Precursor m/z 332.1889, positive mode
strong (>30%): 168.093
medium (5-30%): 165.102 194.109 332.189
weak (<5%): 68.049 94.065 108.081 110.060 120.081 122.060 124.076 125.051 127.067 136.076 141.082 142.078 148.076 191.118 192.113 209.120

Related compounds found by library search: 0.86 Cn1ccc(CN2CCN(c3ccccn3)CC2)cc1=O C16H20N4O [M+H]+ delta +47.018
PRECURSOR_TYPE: [M+H]+
Q: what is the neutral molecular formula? C17H22FN5O
Structural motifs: tertiary amine; pyridine; piperazine; pyrimidine; aryl fluoride
In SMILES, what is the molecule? Cc1nc(C)c(F)c(N2CCN(Cc3ccn(C)c(=O)c3)CC2)n1
Instrument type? Orbitrap ID-X
Collision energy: 45% (normalized)
